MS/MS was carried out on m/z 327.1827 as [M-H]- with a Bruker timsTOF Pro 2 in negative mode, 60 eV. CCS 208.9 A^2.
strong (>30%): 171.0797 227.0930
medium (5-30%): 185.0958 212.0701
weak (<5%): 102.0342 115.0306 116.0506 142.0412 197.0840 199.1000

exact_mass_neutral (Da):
328.1899
Proposed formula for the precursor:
C18H23N4O2-
Note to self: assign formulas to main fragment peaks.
227.0930 C12H11N4O-, 185.0958 C13H13O-, 171.0797 C12H11O-
Give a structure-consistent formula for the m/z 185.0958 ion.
C13H13O-
Proposed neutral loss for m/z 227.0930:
C6H12O
Which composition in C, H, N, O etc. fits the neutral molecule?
C18H24N4O2
Equivalents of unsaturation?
9
Functional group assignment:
amide; benzene ring
Which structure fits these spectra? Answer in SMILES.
CCc1nc(-c2ccc(C(=O)NCC3(C)CCCCO3)cc2)n[nH]1
